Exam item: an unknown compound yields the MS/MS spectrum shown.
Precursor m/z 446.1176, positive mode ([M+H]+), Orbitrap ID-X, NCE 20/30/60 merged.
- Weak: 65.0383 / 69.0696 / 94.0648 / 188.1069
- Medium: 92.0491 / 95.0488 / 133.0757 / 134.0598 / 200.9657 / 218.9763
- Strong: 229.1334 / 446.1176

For [M+H]+ the neutral molecule weighs 446.1176 - 1.0073 = 445.1103.
Allowing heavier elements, C20H24BrN5O2 fits at -2.3 ppm (RDBE 11).
Fragment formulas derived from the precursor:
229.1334 C14H17N2O+, loss of C6H8BrN3O
200.9657 C6H6BrN2O+, loss of C14H19N3O
134.0598 C8H8NO+, loss of C12H17BrN4O
133.0757 C8H9N2+, loss of C12H16BrN3O2
95.0488 C6H7O+, loss of C14H18BrN5O
92.0491 C6H6N+, loss of C14H19BrN4O2
69.0696 C5H9+, loss of C15H16BrN5O2
65.0383 C5H5+, loss of C15H20BrN5O2
Portions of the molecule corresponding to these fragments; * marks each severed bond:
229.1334 *N=C(C)c1ccc(NC(=O)C2CCCC2)cc1
200.9657 *C(=O)c1nn(C)c(C)c1Br
95.0488 *C(=O)C1CCCC1
92.0491 *Nc1ccc(*)cc1
We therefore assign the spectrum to O=C(NN=C(C)c1ccc(NC(=O)C2CCCC2)cc1)c1nn(C)c(C)c1Br, a compound of formula C20H24BrN5O2.
